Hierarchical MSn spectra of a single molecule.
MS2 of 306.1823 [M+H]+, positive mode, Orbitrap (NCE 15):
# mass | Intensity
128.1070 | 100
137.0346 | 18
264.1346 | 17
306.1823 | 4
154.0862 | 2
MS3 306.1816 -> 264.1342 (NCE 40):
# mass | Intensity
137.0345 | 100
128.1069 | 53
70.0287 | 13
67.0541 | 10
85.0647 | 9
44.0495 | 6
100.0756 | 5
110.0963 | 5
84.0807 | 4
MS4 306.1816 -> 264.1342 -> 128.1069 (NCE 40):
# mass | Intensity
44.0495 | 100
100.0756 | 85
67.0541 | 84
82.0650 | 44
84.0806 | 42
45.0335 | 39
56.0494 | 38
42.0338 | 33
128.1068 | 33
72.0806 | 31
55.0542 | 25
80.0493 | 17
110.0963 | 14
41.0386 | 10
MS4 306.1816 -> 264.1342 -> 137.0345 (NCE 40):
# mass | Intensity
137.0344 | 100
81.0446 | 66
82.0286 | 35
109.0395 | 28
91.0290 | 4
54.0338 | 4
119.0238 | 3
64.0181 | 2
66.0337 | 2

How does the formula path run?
C16H24N3O3+ -(C3H6)-> C13H18N3O3+ -(C6H4N2O2)-> C7H14NO+
C16H24N3O3+ -(C3H6)-> C13H18N3O3+ -(C7H13NO)-> C6H5N2O2+
formula: C16H23N3O3
smiles: CC(C)Oc1ncccc1NC(=O)N1CCOCC2(CC2)C1
